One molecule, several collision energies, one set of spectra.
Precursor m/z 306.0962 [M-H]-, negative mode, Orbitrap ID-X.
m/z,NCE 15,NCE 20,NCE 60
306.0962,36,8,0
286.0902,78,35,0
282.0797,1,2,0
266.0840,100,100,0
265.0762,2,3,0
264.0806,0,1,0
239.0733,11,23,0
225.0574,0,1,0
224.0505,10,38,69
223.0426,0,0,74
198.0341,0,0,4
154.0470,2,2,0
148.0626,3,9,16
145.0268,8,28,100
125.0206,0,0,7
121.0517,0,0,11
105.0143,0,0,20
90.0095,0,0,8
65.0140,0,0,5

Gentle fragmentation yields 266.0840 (C14H9FN5-) as the main ion, while stronger fragmentation makes 145.0268 (C7H4F3-) the main ion.
1. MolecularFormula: C14H12F3N5
2. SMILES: Cn1ncc2c(NCCc3ccc(F)c(F)c3F)ncnc21
